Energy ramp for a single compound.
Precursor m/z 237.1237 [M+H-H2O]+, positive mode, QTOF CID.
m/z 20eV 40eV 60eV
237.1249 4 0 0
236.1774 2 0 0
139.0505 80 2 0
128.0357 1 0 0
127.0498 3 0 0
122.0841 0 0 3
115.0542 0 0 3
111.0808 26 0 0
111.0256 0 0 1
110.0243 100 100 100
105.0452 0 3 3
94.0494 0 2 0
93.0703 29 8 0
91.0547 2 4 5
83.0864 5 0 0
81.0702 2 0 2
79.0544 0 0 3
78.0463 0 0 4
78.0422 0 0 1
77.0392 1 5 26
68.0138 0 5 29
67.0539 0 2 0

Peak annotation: 139.0505 C6H7N2O2+; 111.0808 C7H11O+; 110.0243 C5H4NO2+; 93.0703 C7H9+; 77.0392 C6H5+; 68.0138 C3H2NO+
What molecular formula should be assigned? C12H18N2O4
Structure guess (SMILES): Cc1ocnc1C(=O)NCC(CC(C)C)C(=O)O
